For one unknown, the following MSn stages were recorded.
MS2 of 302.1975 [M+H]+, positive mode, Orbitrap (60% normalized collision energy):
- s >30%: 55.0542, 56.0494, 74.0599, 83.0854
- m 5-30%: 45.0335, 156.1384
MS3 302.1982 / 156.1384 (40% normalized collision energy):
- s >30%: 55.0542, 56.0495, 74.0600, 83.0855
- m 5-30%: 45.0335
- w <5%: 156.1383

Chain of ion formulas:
C16H24N5O+, minus C7H6N4 gives C9H18NO+
1. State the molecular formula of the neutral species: C16H23N5O
2. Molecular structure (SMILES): OCCN(Cc1nnnn1-c1ccccc1)C1CCCCC1
